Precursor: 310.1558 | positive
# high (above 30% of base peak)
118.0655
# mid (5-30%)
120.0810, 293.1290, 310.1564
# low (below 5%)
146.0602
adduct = [M+H]+
formula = C18H19N3O2
precursor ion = C18H20N3O2+
neutral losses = H3N (ammonia) to 293.1290
groups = amide; urea; benzene ring
smiles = C1c2ccccc2CN1C(=O)NCCc1cccc(C(N)=O)c1
instrument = Bruker timsTOF Pro 2
collision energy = 20 eV
ccs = 167.2
